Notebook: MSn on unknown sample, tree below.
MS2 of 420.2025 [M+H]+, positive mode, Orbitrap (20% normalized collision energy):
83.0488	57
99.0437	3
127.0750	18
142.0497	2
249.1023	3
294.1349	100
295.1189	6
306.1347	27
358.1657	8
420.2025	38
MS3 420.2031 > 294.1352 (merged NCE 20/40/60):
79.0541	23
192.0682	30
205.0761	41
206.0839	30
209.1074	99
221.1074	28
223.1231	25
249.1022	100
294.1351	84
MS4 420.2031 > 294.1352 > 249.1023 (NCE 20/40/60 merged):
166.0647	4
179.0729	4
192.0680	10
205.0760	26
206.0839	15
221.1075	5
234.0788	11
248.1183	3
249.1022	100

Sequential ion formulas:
C23H26N5O3+ -(C7H10O2)-> C16H16N5O+
{"formula": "C23H25N5O3", "class": "Azoles", "smiles": "CCc1ccc(-n2nnc(C(=O)N3CCC4(CC3)OCCO4)c2-c2cccnc2)cc1"}
